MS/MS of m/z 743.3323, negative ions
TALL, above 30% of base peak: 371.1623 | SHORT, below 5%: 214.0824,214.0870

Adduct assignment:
[2M-H]-
Best-fit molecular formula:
C21H20N6O
Fragment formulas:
371.1623 C21H19N6O-
Instrument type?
Bruker timsTOF Pro 2
Collision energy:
40 eV
Collision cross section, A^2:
268.5
